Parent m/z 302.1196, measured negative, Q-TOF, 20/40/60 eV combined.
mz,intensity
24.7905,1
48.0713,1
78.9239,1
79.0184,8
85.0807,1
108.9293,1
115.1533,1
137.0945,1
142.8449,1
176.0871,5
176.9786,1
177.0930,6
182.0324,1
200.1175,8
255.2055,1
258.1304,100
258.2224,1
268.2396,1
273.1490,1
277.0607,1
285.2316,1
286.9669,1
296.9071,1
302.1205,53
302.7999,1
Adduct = [M-H]-
Candidate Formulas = C17H18FNO3 (-0.6 ppm), C10H23F2N3OS2 (+6.0 ppm), C13H14FN7O (+8.2 ppm), C8H23FN5O2PS (-8.4 ppm); 36 CHNOPSFCl formulas within 10 ppm
Formula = C17H18FNO3
Fragments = 258.1304 C16H17FNO-, 176.0871 C11H11FN-, 79.0184 C5H3O-
Smiles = O=C(O)c1ccoc1CN1CCC(Cc2ccc(F)cc2)C1
